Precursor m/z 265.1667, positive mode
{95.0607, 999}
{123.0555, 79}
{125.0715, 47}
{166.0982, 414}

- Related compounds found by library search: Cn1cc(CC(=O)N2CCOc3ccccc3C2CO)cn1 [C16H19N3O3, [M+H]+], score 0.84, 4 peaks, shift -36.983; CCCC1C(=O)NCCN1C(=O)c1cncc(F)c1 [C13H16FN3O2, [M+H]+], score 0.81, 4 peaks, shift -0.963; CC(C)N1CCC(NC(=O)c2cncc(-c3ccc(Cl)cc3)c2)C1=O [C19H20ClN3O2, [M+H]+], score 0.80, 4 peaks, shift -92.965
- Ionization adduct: [M+H]+
- Elemental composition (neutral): C13H20N4O2
- Identify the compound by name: 4-[2-(1-methyl-1H-pyrazol-4-yl)acetyl]-3-propylpiperazin-2-one
- Structure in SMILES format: CCCC1C(=O)NCCN1C(=O)Cc1cnn(C)c1
- Which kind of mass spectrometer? Bruker timsTOF Pro 2
- Energy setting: 40 eV
- Collision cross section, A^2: 168.2
